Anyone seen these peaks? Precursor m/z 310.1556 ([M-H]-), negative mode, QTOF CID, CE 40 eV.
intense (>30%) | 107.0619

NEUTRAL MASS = 311.1634
FORMULA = C18H21N3O2
GROUPS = urea, benzene ring, pyridine
SMILES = Cc1cc(NC(=O)NCC2CCOC2c2ccccc2)ccn1
